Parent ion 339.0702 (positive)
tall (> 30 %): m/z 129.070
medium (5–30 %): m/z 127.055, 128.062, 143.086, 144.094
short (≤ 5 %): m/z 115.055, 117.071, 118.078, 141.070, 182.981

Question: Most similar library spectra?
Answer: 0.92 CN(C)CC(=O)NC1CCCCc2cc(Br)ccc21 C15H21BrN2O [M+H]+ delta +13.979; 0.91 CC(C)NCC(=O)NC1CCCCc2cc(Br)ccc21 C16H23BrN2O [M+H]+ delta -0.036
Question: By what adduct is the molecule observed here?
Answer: [M+H]+
Question: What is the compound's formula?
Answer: C15H19BrN2O2
Question: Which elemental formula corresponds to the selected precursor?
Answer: C15H20BrN2O2+
Question: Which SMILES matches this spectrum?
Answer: CC(=O)NCC(=O)N1CCCC1c1ccc(Br)c(C)c1
Question: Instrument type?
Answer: Bruker timsTOF Pro 2
Question: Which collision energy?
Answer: 60 eV
Question: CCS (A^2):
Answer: 169.2
